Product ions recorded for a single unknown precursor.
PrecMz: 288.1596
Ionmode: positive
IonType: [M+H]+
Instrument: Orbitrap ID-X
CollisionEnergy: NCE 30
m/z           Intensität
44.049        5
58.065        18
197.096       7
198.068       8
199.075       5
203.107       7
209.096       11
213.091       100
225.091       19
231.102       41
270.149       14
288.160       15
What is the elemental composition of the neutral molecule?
C17H21NO3
Structural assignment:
COc1ccc2c3c1OC1CC(O)C=CC31CCN(C)C2
Which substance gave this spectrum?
galanthamine
Which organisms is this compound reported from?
Narcissus confusus, Lycoris sanguinea, Lycoris radiata and others
